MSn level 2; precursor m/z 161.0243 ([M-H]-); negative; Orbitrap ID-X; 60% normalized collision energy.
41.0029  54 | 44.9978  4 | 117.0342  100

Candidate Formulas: C7H8F2S (+0.6 ppm), C9H6O3 (-0.7 ppm), C4H7ClN4O (+4.6 ppm)
Formula: C9H6O3
Precursor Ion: C9H5O3-
Fragments: 117.0342 C8H5O-
Class: Phenylpropanoids and polyketides > Coumarins and derivatives > Hydroxycoumarins
Groups: benzene ring
Smiles: o1c(=O)cc(O)c2ccccc12
Name: 4-Hydroxycoumarin
